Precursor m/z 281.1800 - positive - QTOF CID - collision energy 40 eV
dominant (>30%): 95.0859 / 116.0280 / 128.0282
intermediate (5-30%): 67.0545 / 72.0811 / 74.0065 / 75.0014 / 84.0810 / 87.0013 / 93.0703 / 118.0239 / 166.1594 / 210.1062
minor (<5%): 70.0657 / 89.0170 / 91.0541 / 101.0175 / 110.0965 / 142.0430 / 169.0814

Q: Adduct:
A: [M+H]+
Q: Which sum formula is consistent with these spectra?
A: C14H24N4S
Q: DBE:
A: 5
Q: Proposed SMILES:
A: Cc1nsc(NCC2CCCCC2N2CCCC2)n1
